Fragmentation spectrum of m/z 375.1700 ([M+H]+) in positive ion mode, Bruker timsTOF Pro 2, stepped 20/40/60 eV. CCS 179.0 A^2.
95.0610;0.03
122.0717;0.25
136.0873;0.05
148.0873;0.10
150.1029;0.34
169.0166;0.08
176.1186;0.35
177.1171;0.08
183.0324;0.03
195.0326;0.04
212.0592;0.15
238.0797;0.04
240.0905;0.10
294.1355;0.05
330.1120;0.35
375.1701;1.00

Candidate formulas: C18H23ClN6O (+1.4 ppm), C11H22N10O3S (+8.1 ppm), C18H28F2N2S2 (-9.3 ppm); 91 CHNOPSFCl formulas within 10 ppm. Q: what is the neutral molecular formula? C18H23ClN6O. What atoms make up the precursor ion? C18H24ClN6O+. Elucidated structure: Cc1ccc(N2CCCN(c3ncc(C(=O)N(C)C)cc3Cl)CC2)nn1.
